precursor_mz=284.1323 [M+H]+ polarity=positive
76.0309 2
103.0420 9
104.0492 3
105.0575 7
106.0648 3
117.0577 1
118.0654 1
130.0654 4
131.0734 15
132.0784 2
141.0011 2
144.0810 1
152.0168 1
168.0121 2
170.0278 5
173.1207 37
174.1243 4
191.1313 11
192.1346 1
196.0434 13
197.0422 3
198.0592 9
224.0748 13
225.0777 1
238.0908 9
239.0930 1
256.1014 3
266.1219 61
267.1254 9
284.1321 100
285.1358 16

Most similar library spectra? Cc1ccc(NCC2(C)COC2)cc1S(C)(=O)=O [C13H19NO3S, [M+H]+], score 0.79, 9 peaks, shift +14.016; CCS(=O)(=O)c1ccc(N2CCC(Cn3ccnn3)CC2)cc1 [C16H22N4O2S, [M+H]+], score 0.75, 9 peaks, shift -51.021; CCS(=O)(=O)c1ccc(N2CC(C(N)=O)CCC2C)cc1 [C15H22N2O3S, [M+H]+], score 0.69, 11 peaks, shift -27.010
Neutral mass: 283.1242
Candidate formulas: C12H15F2N5O (+2.0 ppm), C14H21NO3S (+2.9 ppm), C10H21NO8 (-6.0 ppm), C7H18FN7O2S (+8.3 ppm); 19 CHNOPSFCl formulas within 10 ppm
Elemental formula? C14H21NO3S
Please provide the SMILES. CCS(=O)(=O)c1ccc(N2CCC(C)C(O)C2)cc1
MS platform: Bruker timsTOF Pro 2
CE: stepped 20/40/60 eV
CCS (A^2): 171.7
